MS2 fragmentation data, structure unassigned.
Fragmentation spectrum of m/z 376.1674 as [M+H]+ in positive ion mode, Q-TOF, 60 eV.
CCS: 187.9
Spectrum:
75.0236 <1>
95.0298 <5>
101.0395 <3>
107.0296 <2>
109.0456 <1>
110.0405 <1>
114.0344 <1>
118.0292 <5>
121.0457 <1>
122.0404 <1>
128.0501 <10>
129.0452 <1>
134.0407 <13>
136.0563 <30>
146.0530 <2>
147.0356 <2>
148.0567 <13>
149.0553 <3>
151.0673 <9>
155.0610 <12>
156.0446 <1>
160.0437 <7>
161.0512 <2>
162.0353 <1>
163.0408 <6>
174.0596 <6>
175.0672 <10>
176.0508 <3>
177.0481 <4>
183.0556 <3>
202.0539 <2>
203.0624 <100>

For [M+H]+ the neutral molecule weighs 376.1674 - 1.0073 = 375.1601.
Elemental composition C19H22FN3O4 (+1.8 ppm, RDBE 10), picked from 83 formulas within 10 ppm.
Fragment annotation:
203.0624 C11H8FN2O+, loss of C8H15NO3
175.0672 C10H8FN2+, loss of C9H15NO4
174.0596 C10H7FN2+, loss of C9H16NO4
160.0437 C9H5FN2+, loss of C10H18NO4
118.0292 C7H4NO+, loss of C12H19FN2O3
95.0298 C6H4F+, loss of C13H19N3O4
We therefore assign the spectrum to c1cccc(-n2ncc(C(=O)N(CCC(=O)O)C3CCOCC3)c2C)c1F, a compound of formula C19H22FN3O4.
